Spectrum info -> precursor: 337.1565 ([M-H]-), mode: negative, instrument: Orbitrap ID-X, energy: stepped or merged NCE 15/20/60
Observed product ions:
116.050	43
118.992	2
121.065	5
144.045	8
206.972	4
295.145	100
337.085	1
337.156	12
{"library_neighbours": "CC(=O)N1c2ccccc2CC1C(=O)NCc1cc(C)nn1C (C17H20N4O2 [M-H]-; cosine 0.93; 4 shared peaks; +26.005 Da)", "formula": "C20H22N2O3", "fragments": "295.145 C18H19N2O2-; 144.045 C9H6NO-; 121.065 C8H9O-; 116.050 C8H6N-", "smiles": "c1cccc2c1CC(C(=O)NCc1cc(C)cc(OC)c1)N2C(C)=O", "name": "(2S)-1-acetyl-N-[(3-methoxy-5-methylphenyl)methyl]-2,3-dihydro-1H-indole-2-carboxamide"}
